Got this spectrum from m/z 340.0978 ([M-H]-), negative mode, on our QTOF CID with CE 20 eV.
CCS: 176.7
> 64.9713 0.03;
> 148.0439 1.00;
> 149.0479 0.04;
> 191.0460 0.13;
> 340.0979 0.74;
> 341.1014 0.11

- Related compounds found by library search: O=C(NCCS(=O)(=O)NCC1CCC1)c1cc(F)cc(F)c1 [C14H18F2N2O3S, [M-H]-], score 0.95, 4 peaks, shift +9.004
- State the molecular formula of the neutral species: C14H19N3O5S
- The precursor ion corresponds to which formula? C14H18N3O5S-
- Peak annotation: 191.0460 C9H7N2O3-, 148.0439 C5H10NO2S-
- Tentative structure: O=C(NCCS(=O)(=O)NCC1CCC1)c1ccc([N+](=O)[O-])cc1
